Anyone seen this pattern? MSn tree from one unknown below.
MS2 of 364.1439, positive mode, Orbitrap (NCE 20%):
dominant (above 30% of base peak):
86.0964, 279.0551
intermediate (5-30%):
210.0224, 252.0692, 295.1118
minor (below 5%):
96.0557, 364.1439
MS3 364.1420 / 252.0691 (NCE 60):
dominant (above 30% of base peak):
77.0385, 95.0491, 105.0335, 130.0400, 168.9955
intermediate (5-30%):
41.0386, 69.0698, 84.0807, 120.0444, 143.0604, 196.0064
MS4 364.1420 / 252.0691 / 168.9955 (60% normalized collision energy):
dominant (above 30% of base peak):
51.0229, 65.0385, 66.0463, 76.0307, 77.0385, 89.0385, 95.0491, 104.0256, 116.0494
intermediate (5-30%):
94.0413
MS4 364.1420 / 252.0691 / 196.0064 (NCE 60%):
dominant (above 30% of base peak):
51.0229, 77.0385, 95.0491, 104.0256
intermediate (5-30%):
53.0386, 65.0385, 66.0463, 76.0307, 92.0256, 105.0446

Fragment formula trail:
C16H22N5O3S+, minus C4H8N4 gives C12H14NO3S+, minus C5H9N gives C7H5O3S+
C16H22N5O3S+, minus C4H8N4 gives C12H14NO3S+, minus C4H8 gives C8H6NO3S+
adduct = [M+H]+
formula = C16H21N5O3S
smiles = O=C(NCCn1cncn1)c1ccccc1S(=O)(=O)N1CCCCC1
